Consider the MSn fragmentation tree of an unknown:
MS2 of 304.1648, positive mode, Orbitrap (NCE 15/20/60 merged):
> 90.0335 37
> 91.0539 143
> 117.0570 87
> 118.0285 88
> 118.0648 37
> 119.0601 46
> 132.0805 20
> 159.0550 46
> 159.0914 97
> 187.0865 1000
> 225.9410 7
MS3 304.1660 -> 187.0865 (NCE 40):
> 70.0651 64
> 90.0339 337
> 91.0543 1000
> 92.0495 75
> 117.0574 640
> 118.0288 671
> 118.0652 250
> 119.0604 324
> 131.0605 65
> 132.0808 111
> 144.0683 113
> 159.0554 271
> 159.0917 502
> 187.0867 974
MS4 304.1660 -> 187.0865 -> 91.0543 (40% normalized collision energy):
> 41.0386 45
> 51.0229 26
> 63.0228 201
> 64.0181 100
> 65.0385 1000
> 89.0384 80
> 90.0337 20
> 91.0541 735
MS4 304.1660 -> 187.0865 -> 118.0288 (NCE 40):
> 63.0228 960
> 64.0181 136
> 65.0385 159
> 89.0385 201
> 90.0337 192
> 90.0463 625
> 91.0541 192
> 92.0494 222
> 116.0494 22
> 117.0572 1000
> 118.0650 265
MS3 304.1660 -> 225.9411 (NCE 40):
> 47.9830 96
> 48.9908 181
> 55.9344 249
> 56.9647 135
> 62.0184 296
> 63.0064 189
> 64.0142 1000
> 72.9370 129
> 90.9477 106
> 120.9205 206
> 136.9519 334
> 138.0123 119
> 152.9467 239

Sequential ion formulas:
C16H22N3O3+ -(C5H11NO2)-> C11H11N2O+ -(C4H7N)-> C7H4NO+
Question: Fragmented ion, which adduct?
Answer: [M+H]+
Question: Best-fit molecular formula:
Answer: C16H21N3O3
Question: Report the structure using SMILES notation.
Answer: COC(=O)CCCNC(=O)c1ccc(N2CCC(C)=N2)cc1
